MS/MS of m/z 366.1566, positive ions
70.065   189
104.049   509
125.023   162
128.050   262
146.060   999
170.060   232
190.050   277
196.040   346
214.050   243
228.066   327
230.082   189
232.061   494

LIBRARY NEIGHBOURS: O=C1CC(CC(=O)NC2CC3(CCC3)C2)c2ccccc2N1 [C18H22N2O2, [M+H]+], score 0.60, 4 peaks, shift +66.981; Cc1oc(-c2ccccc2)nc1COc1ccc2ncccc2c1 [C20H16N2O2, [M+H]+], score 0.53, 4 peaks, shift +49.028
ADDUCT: [M+H]+
NEUTRAL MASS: 365.1488
CANDIDATE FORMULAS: C16H28FNO3S2 (-0.4 ppm), C19H19N5O3 (+1.5 ppm), C9H26ClFN7O3P (-3.9 ppm); 36 CHNOPSFCl formulas within 5 ppm
FORMULA: C19H19N5O3
SMILES: COc1cc(=O)n(-c2ccccc2)cc1C(=O)N1CCC(n2nccn2)C1
INSTRUMENT: Orbitrap ID-X
COLLISION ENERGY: NCE 60%
